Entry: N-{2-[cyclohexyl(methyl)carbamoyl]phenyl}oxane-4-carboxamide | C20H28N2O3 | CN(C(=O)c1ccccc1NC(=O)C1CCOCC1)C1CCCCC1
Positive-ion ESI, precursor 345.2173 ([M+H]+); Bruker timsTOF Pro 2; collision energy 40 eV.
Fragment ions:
67.0541 ... 5 C5H7+
83.0492 ... 22 C5H7O+
83.0858 ... 6 C6H11+
85.0644 ... 5 C5H9O+
92.0496 ... 5 C6H6N+
114.1282 ... 29 C7H16N+
120.0450 ... 38 C7H6NO+
146.0245 ... 11 C8H4NO2+
148.0399 ... 6 C8H6NO2+
170.0605 ... 5 C11H8NO+
186.0563 ... 13 C11H8NO2+
186.0922 ... 14 C12H12NO+
188.0710 ... 43 C11H10NO2+
196.0757 ... 10 C13H10NO+
214.0870 ... 47 C13H12NO2+
232.0976 ... 100 C13H14NO3+
